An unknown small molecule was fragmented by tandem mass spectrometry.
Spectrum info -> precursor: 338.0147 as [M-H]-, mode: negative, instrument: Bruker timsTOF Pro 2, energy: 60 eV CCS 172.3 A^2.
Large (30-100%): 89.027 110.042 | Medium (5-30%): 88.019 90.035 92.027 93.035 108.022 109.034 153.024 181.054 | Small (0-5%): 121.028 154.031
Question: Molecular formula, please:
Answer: C14H10FNO6S
Question: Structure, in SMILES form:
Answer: O=C(O)c1ccc(NS(=O)(=O)c2ccc3c(c2)OCO3)c(F)c1
Question: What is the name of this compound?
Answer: 4-(1,3-dioxaindane-5-sulfonamido)-3-fluorobenzoic acid
